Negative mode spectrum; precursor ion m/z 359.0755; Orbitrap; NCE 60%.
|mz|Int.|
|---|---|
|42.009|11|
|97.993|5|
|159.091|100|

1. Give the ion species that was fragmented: [M-H]-
2. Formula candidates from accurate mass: C15H16N6OS2 (+0.2 ppm), C16H15F3O6 (+2.0 ppm), C10H8F4N10O (+2.5 ppm), C14H21ClN4OS2 (-4.9 ppm), C14H12F4N4O3 (-4.9 ppm); 69 CHNOPSFCl formulas within 5 ppm
3. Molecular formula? C15H16N6OS2
4. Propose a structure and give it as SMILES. Cc1cc(C)c(-n2nnnc2SCC(=O)Nc2nccs2)c(C)c1
